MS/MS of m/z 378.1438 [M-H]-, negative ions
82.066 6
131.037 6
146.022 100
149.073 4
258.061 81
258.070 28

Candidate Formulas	C14H26N3O7P (+0.6 ppm), C19H20F3N3O2 (+0.8 ppm), C24H23ClFN (+2.0 ppm), C13H25ClF3N3O4 (+6.6 ppm), C18H26N3O2PS (+7.2 ppm); 92 CHNOPSFCl formulas within 10 ppm
Formula	C19H20F3N3O2
Fragments	258.061 C14H8F2N2O-; 146.022 C6H3F3N-; 82.066 C5H8N-
Groups	amide, alcohol, aniline nitrogen, benzene ring, pyridine, pyrrolidine, trifluoromethyl
Smiles	O=C(c1ccccc1NCc1cccnc1C(F)(F)F)N1CCCC1CO
Instrument	Bruker timsTOF Pro 2
Collision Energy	40 eV
Ccs	185.3
